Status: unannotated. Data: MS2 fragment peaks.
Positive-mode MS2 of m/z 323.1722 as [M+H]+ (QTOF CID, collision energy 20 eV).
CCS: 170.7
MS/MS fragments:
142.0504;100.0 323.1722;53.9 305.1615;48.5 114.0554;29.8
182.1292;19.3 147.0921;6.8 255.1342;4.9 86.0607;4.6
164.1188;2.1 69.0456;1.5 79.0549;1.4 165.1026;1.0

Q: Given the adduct [M+H]+, what is the neutral mass? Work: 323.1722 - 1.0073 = 322.1649 Da.
Considering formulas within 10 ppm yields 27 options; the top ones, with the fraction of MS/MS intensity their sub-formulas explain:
C15H22N4O4 +2.5 ppm, 100%
C13H27N2O5P -2.6 ppm, 94%
C13H24F2N4OS +3.2 ppm, 97%
C10H23ClN8O2 +5.2 ppm, 95%
C9H23N8O3P +5.7 ppm, 97%
Fragment-based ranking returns C15H22N4O4; error = +2.5 ppm, RDBE = 7.
How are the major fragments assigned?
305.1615 C15H21N4O3+, loss of water (H2O)
182.1292 C9H16N3O+, loss of C6H7NO3
147.0921 C9H11N2+, loss of C6H12N2O4
142.0504 C6H8NO3+, loss of C9H15N3O
114.0554 C5H8NO2+, loss of C10H15N3O2
Structural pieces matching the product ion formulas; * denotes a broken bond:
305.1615 *C1CC(Cn2cccn2)CC1NC(=O)CN1CCOCC1=O
182.1292 *NC1CC(Cn2cccn2)CC1O
147.0921 *C1CC(Cn2cccn2)CC1*
142.0504 *C(=O)CN1CCOCC1=O
Record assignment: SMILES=O=C(CN1CCOCC1=O)NC1CC(Cn2cccn2)CC1O; formula=C15H22N4O4
This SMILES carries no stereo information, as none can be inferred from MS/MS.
